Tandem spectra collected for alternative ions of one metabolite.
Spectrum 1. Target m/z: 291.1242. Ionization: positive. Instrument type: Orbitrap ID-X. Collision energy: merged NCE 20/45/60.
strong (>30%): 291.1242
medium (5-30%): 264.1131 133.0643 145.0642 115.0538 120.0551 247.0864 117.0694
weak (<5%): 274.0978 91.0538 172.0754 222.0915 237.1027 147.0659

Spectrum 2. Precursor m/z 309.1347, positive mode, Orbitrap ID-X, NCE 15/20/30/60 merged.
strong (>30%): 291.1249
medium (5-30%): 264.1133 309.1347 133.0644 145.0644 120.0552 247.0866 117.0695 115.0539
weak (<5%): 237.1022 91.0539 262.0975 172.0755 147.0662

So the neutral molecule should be 308.1275 from 291.1242 as [M+H-H2O]+, 308.1274 from 309.1347 as [M+H]+.
Question: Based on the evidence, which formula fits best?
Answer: C17H16N4O2
Question: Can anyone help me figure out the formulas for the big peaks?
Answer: from the [M+H]+ precursor, 291.1249 C17H15N4O+; 264.1133 C16H14N3O+; 145.0644 C10H9O+; 133.0644 C9H9O+; 117.0695 C9H9+
Question: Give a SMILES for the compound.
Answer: n1cnc2ncccc2c1NCC(O)c1ccc2c(c1)CCO2
